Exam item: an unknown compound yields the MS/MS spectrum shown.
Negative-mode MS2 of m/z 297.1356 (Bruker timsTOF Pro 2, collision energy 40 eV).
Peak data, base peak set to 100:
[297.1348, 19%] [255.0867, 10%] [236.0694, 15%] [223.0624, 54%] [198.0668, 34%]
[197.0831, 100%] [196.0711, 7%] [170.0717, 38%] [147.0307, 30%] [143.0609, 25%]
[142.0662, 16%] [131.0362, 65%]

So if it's [M-H]-, the molecule itself is 297.1356 + 1.0073 = 298.1429 Da.
Considering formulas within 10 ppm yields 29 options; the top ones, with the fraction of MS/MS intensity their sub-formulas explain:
C16H18N4O2 -0.3 ppm, 98%
C9H15FN10O +4.8 ppm, 100%
C12H14N10 +8.7 ppm, 98%
Fragment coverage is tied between C16H18N4O2 and C9H15FN10O; the assignment is C16H18N4O2 (-0.3 ppm, RDBE 10).
Given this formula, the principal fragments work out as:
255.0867 C13H11N4O2-, loss of propene (C3H6)
223.0624 C12H7N4O-, loss of C4H10O
198.0668 C11H8N3O-, loss of C5H9NO
197.0831 C11H9N4-, loss of C5H8O2
170.0717 C10H8N3-, loss of C6H9NO2
147.0307 C6H3N4O-, loss of C10H14O
142.0662 C10H8N-, loss of C6H9N3O2
131.0362 C6H3N4-, loss of C10H14O2
Pieces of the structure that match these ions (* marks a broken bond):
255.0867 *OCC(=O)Nc1c(C)c(C#N)nn1-c1ccccc1
223.0624 *C(=O)Nc1c(C)c(C#N)nn1-c1ccccc1
198.0668 *C(=O)Nc1c(C)c(*)nn1-c1ccccc1
197.0831 *Nc1c(C)c(C#N)nn1-c1ccccc1
Best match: N-(3-cyano-4-methyl-1-phenyl-1H-pyrazol-5-yl)-2-(propan-2-yloxy)acetamide (C16H18N4O2), SMILES Cc1c(C#N)nn(-c2ccccc2)c1NC(=O)COC(C)C
